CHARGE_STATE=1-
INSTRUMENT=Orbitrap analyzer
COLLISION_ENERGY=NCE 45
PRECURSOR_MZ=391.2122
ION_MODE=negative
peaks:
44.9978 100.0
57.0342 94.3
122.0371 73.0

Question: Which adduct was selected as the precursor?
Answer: [M-H]-
Question: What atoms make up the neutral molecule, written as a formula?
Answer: C22H32O6
Question: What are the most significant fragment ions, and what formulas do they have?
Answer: 122.0371 C7H6O2-, 57.0342 C3H5O-, 44.9978 CHO2-
Question: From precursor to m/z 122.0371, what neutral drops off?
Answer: C15H25O4
Question: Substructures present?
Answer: carboxylic acid; alcohol; epoxide
Question: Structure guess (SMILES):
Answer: C=C1C(O)C(O)C2(CC3C(C)=CCC4C(C)(C(=O)O)CCCC34C)OC2C1O
Question: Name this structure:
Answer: Epoxyphomalin C
